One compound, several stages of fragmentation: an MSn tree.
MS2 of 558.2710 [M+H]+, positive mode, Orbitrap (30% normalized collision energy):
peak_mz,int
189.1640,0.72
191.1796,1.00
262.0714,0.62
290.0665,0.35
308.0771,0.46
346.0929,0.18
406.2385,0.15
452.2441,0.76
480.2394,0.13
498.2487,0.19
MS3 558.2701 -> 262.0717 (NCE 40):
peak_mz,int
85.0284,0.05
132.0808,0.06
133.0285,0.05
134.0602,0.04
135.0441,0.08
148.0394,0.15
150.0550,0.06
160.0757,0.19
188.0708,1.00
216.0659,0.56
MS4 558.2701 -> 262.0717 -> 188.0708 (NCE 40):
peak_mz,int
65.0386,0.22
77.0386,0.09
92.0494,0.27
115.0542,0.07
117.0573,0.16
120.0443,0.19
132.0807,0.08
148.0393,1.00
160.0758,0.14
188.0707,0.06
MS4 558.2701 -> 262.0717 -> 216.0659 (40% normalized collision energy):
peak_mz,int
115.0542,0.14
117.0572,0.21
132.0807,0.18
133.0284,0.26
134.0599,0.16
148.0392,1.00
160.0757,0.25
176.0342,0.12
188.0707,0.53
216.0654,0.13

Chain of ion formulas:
C30H40NO9+ -(C17H28O4)-> C13H12NO5+ -(C2H2O3)-> C11H10NO2+
C30H40NO9+ -(C17H28O4)-> C13H12NO5+ -(CH2O2)-> C12H10NO3+
1. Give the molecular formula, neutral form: C30H39NO9
2. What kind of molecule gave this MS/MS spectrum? Carboxylic acids and derivatives / Amino acids, peptides, and analogues
3. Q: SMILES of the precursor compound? CC(=O)OC1CCC2(C)C(CCC(C)C23Cc2c(O)cc4c(c2O3)CN(C(CCC(=O)O)C(=O)O)C4=O)C1(C)C
